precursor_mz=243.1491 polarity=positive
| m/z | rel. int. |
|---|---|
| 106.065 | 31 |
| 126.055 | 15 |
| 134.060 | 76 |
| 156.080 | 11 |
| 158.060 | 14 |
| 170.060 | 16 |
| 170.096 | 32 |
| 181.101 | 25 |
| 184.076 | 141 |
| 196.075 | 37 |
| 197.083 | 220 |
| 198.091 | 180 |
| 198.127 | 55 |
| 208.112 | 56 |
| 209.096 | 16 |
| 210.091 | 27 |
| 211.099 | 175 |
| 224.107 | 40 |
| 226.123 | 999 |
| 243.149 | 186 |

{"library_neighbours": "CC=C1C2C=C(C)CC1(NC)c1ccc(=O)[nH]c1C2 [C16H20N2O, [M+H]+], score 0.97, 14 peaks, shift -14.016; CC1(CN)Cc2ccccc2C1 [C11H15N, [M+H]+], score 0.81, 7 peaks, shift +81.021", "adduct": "[M+H]+", "formula": "C15H18N2O", "fragments": "226.123 C15H16NO+; 211.099 C14H13NO+; 208.112 C15H14N+; 198.127 C14H16N+; 198.091 C13H12NO+; 197.083 C13H11NO+; 184.076 C12H10NO+; 134.060 C8H8NO+", "neutral_losses": "H3N (ammonia) to 226.123", "class": "Quinolines and derivatives / Quinolones and derivatives", "np_class": "Alkaloids / Pseudoalkaloids", "smiles": "CC=C1C2C=C(C)CC1(N)c1ccc(=O)[nH]c1C2", "name": "Huperzine A", "reported_from": "Huperzia serrata, Phlegmariurus varius, Huperzia selago, among others", "instrument": "Orbitrap ID-X", "collision_energy": "NCE 30"}
